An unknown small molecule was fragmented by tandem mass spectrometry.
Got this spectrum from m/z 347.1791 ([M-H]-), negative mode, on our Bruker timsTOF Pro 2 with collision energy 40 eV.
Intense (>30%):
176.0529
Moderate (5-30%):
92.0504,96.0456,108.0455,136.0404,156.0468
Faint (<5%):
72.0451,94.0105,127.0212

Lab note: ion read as [M-H]-, so M = 347.1791 + 1.0073 = 348.1864 Da.
Formula: C16H26F2N2O4, +0.9 ppm, RDBE 4 (one of 42 candidates at 10 ppm).
Assign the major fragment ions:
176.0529 C7H8F2NO2-, loss of C9H17NO2
156.0468 C7H7FNO2-, loss of C9H18FNO2
136.0404 C7H6NO2-, loss of C9H19F2NO2
108.0455 C6H6NO-, loss of C10H19F2NO3
96.0456 C5H6NO-, loss of C11H19F2NO3
92.0504 C6H6N-, loss of C10H19F2NO4
72.0451 C3H6NO-, loss of C13H19F2NO3
The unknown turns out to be 2-{1-[2,2-difluoro-2-(1-hydroxycyclohexyl)acetyl]-3-hydroxypiperidin-3-yl}-N-methylacetamide; its formula is C16H26F2N2O4 and its SMILES is CNC(=O)CC1(O)CCCN(C(=O)C(F)(F)C2(O)CCCCC2)C1.
